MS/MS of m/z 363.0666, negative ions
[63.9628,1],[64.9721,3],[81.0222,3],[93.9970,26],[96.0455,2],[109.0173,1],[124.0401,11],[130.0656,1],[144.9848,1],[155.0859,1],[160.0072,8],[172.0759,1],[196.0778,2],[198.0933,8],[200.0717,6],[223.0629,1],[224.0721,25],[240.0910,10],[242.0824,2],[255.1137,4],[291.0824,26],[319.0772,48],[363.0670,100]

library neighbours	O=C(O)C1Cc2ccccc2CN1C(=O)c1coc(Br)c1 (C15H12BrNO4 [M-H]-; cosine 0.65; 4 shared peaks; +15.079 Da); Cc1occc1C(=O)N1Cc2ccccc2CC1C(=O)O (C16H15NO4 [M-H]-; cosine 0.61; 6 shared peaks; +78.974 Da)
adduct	[M-H]-
neutral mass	364.0729
candidate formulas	C11H19F2O9P (+1.1 ppm), C10H15F3N2O9 (+2.5 ppm), C16H16N2O6S (+2.7 ppm), C19H21ClOS2 (+4.5 ppm), C11H20ClF3N4S2 (-8.6 ppm); 146 CHNOPSFCl formulas within 10 ppm
formula	C16H16N2O6S
precursor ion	C16H15N2O6S-
rdbe	10
smiles	c1cc(S(=O)(=O)NC)oc1C(=O)N1Cc2ccccc2CC1C(=O)O
instrument	Bruker timsTOF Pro 2
collision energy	20/40/60 eV combined
ccs	176.8
